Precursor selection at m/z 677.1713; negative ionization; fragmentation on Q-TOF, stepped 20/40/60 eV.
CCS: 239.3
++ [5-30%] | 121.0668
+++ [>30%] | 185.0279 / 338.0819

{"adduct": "[2M-H]-", "neutral_mass": "339.0889", "precursor_ion": "C28H33N6O10S2-", "fragments": "338.0819 C14H16N3O5S-; 185.0279 C8H9O3S-; 121.0668 C8H9O-", "formula": "C14H17N3O5S", "rdbe": "8", "groups": "carboxylic acid; methoxy; sulfonamide; benzene ring; pyrazole", "smiles": "COc1ccc(C)cc1S(=O)(=O)NC(C(=O)O)c1ccnn1C"}
